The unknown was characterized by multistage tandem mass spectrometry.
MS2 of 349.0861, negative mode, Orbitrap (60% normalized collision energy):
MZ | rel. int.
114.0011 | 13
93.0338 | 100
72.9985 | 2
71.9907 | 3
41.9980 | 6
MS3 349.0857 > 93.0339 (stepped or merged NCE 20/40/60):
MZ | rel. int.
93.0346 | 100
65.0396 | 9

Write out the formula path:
C16H17N2O5S- -(C10H12N2O4S)-> C6H5O-
{"adduct": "[M-H]-", "formula": "C16H18N2O5S", "smiles": "CC1(C)SC2C(NC(=O)COc3ccccc3)C(=O)N2C1C(=O)O", "name": "penicillin v", "reported_from": "Sarocladium strictum"}
